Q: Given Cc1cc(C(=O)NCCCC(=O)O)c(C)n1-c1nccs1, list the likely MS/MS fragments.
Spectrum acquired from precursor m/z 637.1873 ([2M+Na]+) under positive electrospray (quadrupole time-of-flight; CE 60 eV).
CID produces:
30-100% at m/z 330.089 [C14H17N3NaO3S+].
5-30% at m/z 108.041	112.075	114.092	142.086	170.082.
